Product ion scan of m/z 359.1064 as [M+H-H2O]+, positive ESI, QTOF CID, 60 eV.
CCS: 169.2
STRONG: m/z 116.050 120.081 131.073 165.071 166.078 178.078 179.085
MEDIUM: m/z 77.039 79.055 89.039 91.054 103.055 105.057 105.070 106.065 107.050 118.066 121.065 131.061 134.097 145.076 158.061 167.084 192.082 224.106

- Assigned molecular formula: C18H20N2O5S
- Assigned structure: CNS(=O)(=O)c1ccc(CCC(=O)NCc2ccc(C(=O)O)cc2)cc1
- So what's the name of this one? 4-({3-[4-(methylsulfamoyl)phenyl]propanamido}methyl)benzoic acid
